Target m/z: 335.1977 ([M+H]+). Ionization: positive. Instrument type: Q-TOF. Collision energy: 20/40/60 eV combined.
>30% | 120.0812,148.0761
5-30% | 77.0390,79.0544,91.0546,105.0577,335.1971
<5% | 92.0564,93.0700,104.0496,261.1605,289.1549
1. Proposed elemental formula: C18H26N2O4
2. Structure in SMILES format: C1(CN(CC(=O)OCC)C(=O)c2cccc(N(C)C)c2)CCCO1
